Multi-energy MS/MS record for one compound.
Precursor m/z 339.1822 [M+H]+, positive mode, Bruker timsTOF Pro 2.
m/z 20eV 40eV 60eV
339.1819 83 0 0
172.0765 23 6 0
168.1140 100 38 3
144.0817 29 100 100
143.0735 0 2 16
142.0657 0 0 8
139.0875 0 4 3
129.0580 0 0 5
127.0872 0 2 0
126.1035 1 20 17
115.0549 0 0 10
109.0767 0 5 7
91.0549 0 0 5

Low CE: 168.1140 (C8H14N3O+) most intense. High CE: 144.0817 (C10H10N+) most intense.
1. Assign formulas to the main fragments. 172.0765 C11H10NO+; 168.1140 C8H14N3O+; 144.0817 C10H10N+; 143.0735 C10H9N+; 126.1035 C6H12N3+
2. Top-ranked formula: C19H22N4O2
3. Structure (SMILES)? Cc1ccc2c(CC(=O)N3CCCC(c4noc(C)n4)C3)c[nH]c2c1
